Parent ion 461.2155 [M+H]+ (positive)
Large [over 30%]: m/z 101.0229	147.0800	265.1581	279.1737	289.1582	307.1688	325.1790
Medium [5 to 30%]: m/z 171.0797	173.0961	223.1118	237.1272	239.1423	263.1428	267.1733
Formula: C25H32O8
Smiles: CC12C=CC(=O)C=C1CCC1C2C(O)CC2(C)C1CCC2(O)C(=O)COC(=O)CCC(=O)O
Name: Prednisolone hemisuccinate
Instrument: Orbitrap ID-X
Collision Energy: NCE 20%
